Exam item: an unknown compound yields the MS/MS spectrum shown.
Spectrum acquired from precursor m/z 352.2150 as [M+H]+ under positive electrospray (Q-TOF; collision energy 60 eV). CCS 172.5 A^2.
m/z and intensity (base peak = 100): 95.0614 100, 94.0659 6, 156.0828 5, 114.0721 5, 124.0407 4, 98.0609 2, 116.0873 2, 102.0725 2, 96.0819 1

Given [M+H]+, one obtains M = 352.2150 - 1.0073 = 351.2077 Da.
At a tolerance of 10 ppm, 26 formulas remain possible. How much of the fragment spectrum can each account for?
C18H30N3O2P +0.5 ppm, 93%
C14H27F2N5O3 -1.3 ppm, 100%
C17H26FN5O2 +1.9 ppm, 100%
C15H31FN3O3P -2.8 ppm, 100%
C14H30FN5O2S -7.7 ppm, 97%
On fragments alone C17H26FN5O2 and C14H27F2N5O3 are a draw. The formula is C17H26FN5O2 (+1.9 ppm, RDBE 7).
Fragments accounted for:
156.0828 C8H11FNO+, loss of C9H16N4O
124.0407 C6H6NO2+, loss of C11H21FN4
114.0721 C6H9FN+, loss of C11H18N4O2
Parts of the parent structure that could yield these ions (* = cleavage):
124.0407 *C(=O)C1CC(=O)N(C)C1
114.0721 *CC1CC(F)CN1C*
It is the C17H26FN5O2 compound drawn as CN1CC(C(=O)N(C)CC2CC(F)CN2Cc2nccn2C)CC1=O.
